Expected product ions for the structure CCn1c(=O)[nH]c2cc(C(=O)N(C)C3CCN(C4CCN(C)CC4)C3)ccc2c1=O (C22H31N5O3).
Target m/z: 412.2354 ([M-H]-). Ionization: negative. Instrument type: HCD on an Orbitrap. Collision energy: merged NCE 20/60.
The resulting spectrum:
S (> 30 %): m/z 412.2356, 366.2399
M (5–30 %): m/z 384.2037, 272.1034, 246.0876, 61.9879, 44.9977, 41.9981
